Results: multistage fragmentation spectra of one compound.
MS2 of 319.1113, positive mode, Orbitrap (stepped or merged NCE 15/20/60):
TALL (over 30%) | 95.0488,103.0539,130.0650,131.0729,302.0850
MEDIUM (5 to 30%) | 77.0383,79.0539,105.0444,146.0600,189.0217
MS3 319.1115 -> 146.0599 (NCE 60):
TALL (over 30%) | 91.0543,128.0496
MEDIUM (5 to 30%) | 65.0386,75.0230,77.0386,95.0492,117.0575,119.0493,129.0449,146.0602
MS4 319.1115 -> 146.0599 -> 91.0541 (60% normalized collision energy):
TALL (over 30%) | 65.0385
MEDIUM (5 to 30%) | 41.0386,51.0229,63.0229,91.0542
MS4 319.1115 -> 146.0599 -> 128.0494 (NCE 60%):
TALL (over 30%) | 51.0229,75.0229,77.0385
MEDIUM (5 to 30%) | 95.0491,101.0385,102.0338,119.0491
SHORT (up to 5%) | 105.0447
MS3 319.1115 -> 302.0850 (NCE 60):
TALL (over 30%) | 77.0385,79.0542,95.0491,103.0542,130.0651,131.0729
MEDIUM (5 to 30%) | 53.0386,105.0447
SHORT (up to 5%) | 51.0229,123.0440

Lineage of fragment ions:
C16H19N2O3S+ -(H3N)-> C16H16NO3S+
Precursor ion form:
[M+H]+
Neutral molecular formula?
C16H18N2O3S
Structure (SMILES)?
COc1ccccc1S(=O)(=O)NC1Cc2ccccc2C1N
